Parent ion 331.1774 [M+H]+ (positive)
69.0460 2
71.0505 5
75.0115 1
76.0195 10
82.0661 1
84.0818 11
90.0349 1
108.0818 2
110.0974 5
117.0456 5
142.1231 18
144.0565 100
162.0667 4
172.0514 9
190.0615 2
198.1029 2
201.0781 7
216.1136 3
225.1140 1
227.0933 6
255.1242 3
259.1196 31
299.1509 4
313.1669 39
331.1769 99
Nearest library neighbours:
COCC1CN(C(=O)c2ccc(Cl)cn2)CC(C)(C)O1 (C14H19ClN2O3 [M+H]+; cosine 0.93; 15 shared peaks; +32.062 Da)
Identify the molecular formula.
C17H22N4O3
Ion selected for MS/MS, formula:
C17H23N4O3+
Neutral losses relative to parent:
H2O (water) to 313.1669
Detected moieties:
amide, methoxy, pyridine, morpholine, pyrazole
Compound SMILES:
COCC1CN(C(=O)c2cc(-n3cccn3)ccn2)CC(C)(C)O1
Compound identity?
6-(methoxymethyl)-2,2-dimethyl-4-[4-(1H-pyrazol-1-yl)pyridine-2-carbonyl]morpholine
MS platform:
Bruker timsTOF Pro 2
CE:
stepped 20/40/60 eV
Collision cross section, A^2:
177.6
